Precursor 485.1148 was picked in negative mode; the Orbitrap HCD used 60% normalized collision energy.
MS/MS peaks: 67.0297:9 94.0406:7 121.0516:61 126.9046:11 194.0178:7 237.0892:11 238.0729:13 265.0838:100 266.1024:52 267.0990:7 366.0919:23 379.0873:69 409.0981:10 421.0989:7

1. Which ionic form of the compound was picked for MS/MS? [M+HCOO]-
2. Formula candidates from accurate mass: C17H29Cl2F3O3S (-0.1 ppm), C21H18ClFN6O2 (+0.5 ppm), C26H17FN2O4 (-1.4 ppm), C21H17F5N2O3 (+1.5 ppm), C12H24Cl2F2N6O5 (+2.9 ppm); 142 CHNOPSFCl formulas within 5 ppm
3. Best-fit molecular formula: C21H18ClFN6O2
4. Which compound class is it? Pyrimidines and pyrimidine derivatives
5. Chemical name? Ravoxertinib
6. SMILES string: C(O)C(c1ccc(Cl)c(F)c1)n1ccc(-c2ccnc(Nc3ccnn3C)n2)cc1=O
